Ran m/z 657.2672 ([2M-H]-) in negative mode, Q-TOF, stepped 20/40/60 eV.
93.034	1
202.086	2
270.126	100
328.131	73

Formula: C17H19N3O4. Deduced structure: O=C(O)COc1ccc(C(=O)NC2CCCC2n2cccn2)cc1. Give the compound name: rac-2-(4-{[(1R,2S)-2-(1H-pyrazol-1-yl)cyclopentyl]carbamoyl}phenoxy)acetic acid.
